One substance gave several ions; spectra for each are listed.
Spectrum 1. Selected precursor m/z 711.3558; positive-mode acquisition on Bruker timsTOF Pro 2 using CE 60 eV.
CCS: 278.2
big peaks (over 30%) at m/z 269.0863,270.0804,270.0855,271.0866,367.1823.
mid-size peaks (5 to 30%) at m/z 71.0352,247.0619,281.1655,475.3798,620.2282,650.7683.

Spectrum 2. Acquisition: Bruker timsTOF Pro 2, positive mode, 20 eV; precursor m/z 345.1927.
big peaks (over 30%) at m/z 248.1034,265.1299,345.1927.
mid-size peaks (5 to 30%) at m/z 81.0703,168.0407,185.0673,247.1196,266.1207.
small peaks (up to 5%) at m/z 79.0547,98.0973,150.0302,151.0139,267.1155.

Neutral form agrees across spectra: 344.1833 from 711.3558 as [2M+Na]+; 344.1854 from 345.1927 as [M+H]+.
Formula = C18H24N4O3
Fragments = from the [M+H]+ precursor, 265.1299 C12H17N4O3+; 248.1034 C12H14N3O3+; 247.1196 C12H15N4O2+; 185.0673 C6H9N4O3+; 81.0703 C6H9+
Smiles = C1CC=CCC1NC(=O)c1c(O)c(C(=O)NC2CC=CCC2)nn1C
